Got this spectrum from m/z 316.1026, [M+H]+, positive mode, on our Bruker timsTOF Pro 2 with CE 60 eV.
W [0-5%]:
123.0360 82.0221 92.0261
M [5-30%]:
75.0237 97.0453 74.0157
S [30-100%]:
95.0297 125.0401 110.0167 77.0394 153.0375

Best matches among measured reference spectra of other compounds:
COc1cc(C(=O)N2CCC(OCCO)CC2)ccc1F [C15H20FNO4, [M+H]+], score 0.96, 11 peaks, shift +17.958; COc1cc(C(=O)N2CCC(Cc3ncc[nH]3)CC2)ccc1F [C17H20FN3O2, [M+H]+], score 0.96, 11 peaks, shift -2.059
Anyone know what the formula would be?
C14H18FNO4S
Sum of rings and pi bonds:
6
Which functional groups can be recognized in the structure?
amide; sulfone; methoxy; benzene ring; aryl fluoride
SMILES:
COc1cc(C(=O)N(C)CC2CCS(=O)(=O)C2)ccc1F
